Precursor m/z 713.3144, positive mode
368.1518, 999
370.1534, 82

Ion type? [2M+Na]+
Top-ranked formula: C17H23N5OS
Main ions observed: 368.1518 C17H23N5NaOS+
MS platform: Bruker timsTOF Pro 2
CE: 20/40/60 eV combined
Collision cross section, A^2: 273.9
